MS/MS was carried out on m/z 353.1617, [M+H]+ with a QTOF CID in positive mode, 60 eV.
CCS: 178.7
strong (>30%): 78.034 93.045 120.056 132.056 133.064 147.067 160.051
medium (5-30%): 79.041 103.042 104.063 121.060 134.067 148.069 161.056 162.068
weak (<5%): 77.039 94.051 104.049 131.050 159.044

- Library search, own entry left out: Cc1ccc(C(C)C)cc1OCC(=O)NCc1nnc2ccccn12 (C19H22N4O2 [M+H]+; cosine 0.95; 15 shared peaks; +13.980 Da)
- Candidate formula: C19H20N4O3
- Top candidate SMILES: c1cccn2c(CNC(=O)COc3ccc(C=CC)cc3OC)nnc12
- Can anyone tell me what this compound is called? 2-[2-methoxy-4-(prop-1-en-1-yl)phenoxy]-N-({[1,2,4]triazolo[4,3-a]pyridin-3-yl}methyl)acetamide
